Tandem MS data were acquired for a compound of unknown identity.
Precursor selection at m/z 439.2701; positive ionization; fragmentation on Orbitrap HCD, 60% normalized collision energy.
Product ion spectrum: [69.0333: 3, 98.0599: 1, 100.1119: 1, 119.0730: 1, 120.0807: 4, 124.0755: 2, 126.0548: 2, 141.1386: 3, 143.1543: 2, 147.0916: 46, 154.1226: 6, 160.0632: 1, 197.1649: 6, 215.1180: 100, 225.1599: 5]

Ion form [M+H]+; neutral M computed as 439.2701 - 1.0073 = 438.2628.
Accurate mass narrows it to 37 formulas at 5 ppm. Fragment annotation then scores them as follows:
C25H34N4O3 -0.6 ppm, 100%
C19H35N8O2P +1.7 ppm, 100%
C18H31FN10O2 +2.9 ppm, 100%
C22H35FN4O4 -3.2 ppm, 100%
C23H39N2O4P -4.4 ppm, 100%
Candidate C25H34N4O3 preferred (-0.6 ppm, RDBE 11); candidates such as C19H35N8O2P achieve the same coverage only with more heteroatom kinds.
What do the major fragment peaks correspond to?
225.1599 C12H21N2O2+, loss of C13H14N2O
215.1180 C13H15N2O+, loss of C12H20N2O2
197.1649 C11H21N2O+, loss of C14H14N2O2
154.1226 C9H16NO+, loss of C16H19N3O2
147.0916 C9H11N2+, loss of C16H24N2O3
Thus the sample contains 4-(4-BUTYLPIPERAZINE-1-CARBONYL)-1-(1-CYCLOPROPANECARBONYL-2,3-DIHYDRO-1H-INDOL-5-YL)PYRROLIDIN-2-ONE (C25H34N4O3), drawn as CCCCN1CCN(C(=O)C2CC(=O)N(c3ccc4c(c3)CCN4C(=O)C3CC3)C2)CC1.
Other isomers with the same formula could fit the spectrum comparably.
